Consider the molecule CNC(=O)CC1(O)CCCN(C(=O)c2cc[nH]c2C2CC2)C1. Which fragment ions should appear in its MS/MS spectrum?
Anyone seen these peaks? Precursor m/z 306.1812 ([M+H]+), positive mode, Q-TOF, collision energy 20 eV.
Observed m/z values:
mz: 96.0815 106.0659 134.0607 155.1186 173.1293 306.1833
Int.: 2 13 75 31 100 13
assignment: [C6H10N+] [C7H8N+] [C8H8NO+] [C8H15N2O+] [C8H17N2O2+] [C16H24N3O3+]
